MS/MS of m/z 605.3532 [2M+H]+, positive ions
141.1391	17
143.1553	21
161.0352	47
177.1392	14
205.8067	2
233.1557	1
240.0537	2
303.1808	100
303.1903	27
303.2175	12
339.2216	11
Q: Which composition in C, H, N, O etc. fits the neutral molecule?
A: C16H22N4O2
Q: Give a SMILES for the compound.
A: CCC1CN(C)CCCN1C(=O)c1cc(-c2ccoc2)n[nH]1
Q: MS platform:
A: Bruker timsTOF Pro 2
Q: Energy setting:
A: 20/40/60 eV combined
Q: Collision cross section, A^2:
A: 244.9
